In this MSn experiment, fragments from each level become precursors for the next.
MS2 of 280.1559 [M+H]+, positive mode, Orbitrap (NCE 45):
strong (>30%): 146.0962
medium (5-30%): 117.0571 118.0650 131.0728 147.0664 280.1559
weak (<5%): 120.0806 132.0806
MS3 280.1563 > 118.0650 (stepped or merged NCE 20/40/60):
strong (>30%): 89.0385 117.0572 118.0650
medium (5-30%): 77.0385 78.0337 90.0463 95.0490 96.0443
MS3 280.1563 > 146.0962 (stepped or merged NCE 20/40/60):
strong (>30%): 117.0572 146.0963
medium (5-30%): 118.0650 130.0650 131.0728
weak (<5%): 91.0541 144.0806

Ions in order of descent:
C16H18N5+ -(C8H10N4)-> C8H8N+
C16H18N5+ -(C6H6N4)-> C10H12N+
Q: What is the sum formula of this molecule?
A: C16H17N5
Q: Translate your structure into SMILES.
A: c1ccc(C2CCN(c3ncnc4[nH]ccc34)CC2)nc1
